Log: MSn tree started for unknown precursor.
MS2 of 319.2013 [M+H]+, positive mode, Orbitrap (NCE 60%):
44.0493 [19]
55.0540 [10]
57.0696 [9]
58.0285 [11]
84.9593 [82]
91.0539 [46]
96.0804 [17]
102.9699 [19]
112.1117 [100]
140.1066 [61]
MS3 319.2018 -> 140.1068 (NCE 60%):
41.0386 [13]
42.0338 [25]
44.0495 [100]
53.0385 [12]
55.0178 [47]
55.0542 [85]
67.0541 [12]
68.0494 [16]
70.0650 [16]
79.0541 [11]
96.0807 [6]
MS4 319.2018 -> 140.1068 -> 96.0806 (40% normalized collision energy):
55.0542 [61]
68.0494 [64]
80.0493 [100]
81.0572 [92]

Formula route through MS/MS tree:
C18H27N2O3+ -(C10H13NO2)-> C8H14NO+ -(C2H4O)-> C6H10N+
formula: C18H26N2O3
smiles: CCOc1ccccc1CNC(=O)CN1CCCCCCC1=O
name: N-[(2-ethoxyphenyl)methyl]-2-(2-oxoazocan-1-yl)acetamide
